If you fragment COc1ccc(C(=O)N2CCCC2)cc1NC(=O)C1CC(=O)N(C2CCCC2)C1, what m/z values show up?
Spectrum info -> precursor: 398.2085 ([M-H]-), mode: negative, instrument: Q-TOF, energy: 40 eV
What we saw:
strong (>30%): 204.091 215.084 231.078
medium (5-30%): 255.115 301.119 366.184 398.210
weak (<5%): 166.087 241.099
Collision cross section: 208.5
